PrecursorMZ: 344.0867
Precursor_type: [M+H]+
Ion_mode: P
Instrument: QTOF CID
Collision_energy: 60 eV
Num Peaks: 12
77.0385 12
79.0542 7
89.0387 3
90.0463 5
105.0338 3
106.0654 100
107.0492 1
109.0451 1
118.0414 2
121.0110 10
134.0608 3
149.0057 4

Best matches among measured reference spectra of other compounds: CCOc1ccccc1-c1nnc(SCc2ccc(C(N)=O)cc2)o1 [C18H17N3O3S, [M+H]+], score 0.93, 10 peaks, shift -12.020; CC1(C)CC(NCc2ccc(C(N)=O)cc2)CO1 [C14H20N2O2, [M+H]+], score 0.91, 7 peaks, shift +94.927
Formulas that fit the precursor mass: C17H14FN3O2S (+1.0 ppm), C9H18FN5O4S2 (+2.9 ppm), C9H19ClFN7S2 (-6.3 ppm); 88 CHNOPSFCl formulas within 10 ppm
Give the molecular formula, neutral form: C17H14FN3O2S
Annotate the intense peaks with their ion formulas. 149.0057 C8H5OS+, 121.0110 C7H5S+, 106.0654 C7H8N+, 79.0542 C6H7+, 77.0385 C6H5+
Are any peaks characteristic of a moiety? 105.0338 = benzoyl; 77.0385 = phenyl
Putative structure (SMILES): NC(=O)c1ccc(CSc2nnc(Cc3ccccc3F)o2)cc1
